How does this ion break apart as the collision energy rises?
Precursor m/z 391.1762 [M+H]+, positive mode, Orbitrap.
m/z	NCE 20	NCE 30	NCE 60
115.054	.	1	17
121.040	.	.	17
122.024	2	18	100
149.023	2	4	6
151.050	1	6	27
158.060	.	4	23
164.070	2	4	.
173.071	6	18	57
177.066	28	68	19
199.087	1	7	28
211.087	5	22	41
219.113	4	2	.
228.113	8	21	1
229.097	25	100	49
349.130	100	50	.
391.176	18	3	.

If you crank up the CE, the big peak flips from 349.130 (C19H17N4O3+) to 122.024 (C6H4NO2+).
{"fragments": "349.130 C19H17N4O3+, 228.113 C13H14N3O+, 211.087 C13H11N2O+, 199.087 C12H11N2O+, 177.066 C9H9N2O2+, 173.071 C10H9N2O+, 151.050 C7H7N2O2+, 122.024 C6H4NO2+", "formula": "C22H22N4O3", "smiles": "CC(C)Oc1ccc(C(=O)N2CC(n3nc(-c4ccccc4)ccc3=O)C2)cn1"}
